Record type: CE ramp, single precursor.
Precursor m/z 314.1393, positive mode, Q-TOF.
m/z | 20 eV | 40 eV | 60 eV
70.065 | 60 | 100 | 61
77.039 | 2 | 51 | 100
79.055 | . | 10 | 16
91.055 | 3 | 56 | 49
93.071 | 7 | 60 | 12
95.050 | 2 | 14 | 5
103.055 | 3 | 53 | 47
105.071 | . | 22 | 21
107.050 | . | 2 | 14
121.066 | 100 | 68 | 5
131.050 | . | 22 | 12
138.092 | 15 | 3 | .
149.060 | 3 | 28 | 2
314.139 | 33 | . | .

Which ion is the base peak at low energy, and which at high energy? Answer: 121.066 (C8H9O+) and 77.039 (C6H5+), respectively.
{"adduct": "[M+H]+", "formula": "C18H19NO4", "smiles": "O=C(O)c1ccc(CCC(=O)N2CCCC2c2ccco2)cc1"}
